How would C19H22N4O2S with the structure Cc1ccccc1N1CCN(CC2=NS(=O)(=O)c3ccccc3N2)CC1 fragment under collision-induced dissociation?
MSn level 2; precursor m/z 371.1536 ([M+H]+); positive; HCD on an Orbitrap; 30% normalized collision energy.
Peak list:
dominant [above 30% of base peak]: 189.139
intermediate [5-30%]: 70.065, 146.096, 371.153
minor [below 5%]: 173.108
